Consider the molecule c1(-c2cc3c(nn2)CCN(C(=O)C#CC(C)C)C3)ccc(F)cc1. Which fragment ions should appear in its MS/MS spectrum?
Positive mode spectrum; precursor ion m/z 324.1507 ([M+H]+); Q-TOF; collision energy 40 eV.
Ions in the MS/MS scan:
strong (>30%): 228.0934 281.0954
medium (5-30%): 227.0856 309.1273 266.1093 282.1021 280.0887 213.0822 252.0941 226.0862 201.0830 308.1192
